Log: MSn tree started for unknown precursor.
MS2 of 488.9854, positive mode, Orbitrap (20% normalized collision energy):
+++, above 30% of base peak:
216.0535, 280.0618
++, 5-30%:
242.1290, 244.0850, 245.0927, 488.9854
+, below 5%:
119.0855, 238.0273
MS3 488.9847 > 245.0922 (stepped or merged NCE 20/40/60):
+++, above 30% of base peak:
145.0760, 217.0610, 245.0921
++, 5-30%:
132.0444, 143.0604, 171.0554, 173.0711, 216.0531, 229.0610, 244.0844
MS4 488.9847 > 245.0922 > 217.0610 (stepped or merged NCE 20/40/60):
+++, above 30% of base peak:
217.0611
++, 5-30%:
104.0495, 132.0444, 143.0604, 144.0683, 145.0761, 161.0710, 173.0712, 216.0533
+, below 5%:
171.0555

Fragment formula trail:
C19H16Cl3N2O5S+ -(C6H3Cl3O2S)-> C13H13N2O3+ -(C2H4)-> C11H9N2O3+
- Which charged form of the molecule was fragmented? [M+H]+
- Empirical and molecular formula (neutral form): C19H15Cl3N2O5S
- Proposed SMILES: O=C(O)c1cc2c(Cl)c(N3CCN(S(=O)(=O)c4c(Cl)cccc4Cl)CC3)ccc2o1
- Name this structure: Vonafexor
